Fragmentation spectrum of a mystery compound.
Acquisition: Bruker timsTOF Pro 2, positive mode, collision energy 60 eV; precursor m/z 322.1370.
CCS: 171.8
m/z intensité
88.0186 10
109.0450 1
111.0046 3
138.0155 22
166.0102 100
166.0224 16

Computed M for [M+H]+: 322.1370 - 1.0073 = 321.1297
Entry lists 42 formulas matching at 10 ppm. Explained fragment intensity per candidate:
C11H15N9O3 -0.2 ppm, 99%
C16H17F2N3O2 +2.6 ppm, 100%
C10H19N5O7 +4.0 ppm, 93%
Assigning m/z 109.0450 as C7H6F+ works for C16H17F2N3O2; the same peak has no subformula in C11H15N9O3.
In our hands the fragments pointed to C16H17F2N3O2: +2.6 ppm, RDBE 9.
Observed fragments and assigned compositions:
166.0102 C8H2F2NO+, loss of C8H16N2O
138.0155 C7H2F2N+, loss of C9H16N2O2
Confirmed: N#Cc1cc(F)c(C(=O)N2CCCC(CC(N)=O)CC2)c(F)c1 (C16H17F2N3O2).
